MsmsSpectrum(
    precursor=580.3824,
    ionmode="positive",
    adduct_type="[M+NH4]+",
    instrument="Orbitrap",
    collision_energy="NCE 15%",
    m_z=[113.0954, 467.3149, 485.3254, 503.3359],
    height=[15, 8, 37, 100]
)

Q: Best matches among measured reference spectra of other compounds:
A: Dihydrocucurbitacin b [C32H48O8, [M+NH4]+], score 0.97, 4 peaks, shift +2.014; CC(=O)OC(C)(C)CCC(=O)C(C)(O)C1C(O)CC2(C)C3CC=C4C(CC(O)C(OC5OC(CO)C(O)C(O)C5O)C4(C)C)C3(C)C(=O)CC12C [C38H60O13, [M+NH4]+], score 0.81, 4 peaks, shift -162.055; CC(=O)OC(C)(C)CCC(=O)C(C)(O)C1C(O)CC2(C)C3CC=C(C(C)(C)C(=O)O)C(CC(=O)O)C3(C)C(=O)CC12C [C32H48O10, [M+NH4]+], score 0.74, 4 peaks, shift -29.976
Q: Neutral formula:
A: C32H50O8
Q: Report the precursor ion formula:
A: C32H54NO8+
Q: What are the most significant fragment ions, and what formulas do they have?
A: 503.3359 C30H47O6+, 485.3254 C30H45O5+, 467.3149 C30H43O4+, 113.0954 C7H13O+
Q: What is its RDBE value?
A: 8
Q: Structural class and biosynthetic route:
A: Terpenoids > Triterpenoids
Q: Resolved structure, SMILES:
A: CC(=O)OC(C)(C)CCC(=O)C(C)(O)C1C(O)CC2(C)C3CC=C4C(CC(O)C(O)C4(C)C)C3(C)C(=O)CC12C
Q: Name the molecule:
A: Cucurbitacin IIa
Q: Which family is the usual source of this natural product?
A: Cucurbitaceae
